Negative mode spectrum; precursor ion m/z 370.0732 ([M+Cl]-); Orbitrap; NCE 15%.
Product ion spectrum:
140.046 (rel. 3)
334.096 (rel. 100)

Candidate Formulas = C9H17F4N5O2S (-0.3 ppm), C16H18ClN3O3 (+0.4 ppm), C11H23F2NO4S2 (+0.4 ppm); 35 CHNOPSFCl formulas within 5 ppm
Formula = C16H18ClN3O3
Fragments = 334.096 C16H17ClN3O3-
Smiles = CCCC(C(=O)NCc1cc(=O)[nH]c(=O)[nH]1)c1ccc(Cl)cc1
